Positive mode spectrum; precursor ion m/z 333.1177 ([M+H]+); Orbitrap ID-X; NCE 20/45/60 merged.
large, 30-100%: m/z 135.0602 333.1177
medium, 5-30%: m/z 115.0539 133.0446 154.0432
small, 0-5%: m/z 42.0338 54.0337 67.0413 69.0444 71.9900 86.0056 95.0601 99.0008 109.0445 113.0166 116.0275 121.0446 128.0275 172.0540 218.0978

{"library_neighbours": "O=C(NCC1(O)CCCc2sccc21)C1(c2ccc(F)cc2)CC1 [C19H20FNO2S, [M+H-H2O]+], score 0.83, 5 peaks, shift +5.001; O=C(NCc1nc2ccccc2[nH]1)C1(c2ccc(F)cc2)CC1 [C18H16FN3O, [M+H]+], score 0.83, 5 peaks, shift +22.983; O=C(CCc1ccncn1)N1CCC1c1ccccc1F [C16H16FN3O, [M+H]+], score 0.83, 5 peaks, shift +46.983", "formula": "C16H17FN4OS", "fragments": "154.0432 C6H8N3S+; 135.0602 C9H8F+; 133.0446 C9H6F+; 128.0275 C4H6N3S+; 115.0539 C9H7+; 113.0166 C4H5N2S+; 109.0445 C7H6F+; 54.0337 C3H4N+", "groups": "amide; benzene ring; aryl fluoride", "smiles": "Cc1nnc(N2CC(NC(=O)C3(c4ccc(F)cc4)CC3)C2)s1", "name": "1-(4-Fluorophenyl)-N-[1-(5-methyl-1,3,4-thiadiazol-2-yl)azetidin-3-yl]cyclopropane-1-carboxamide"}
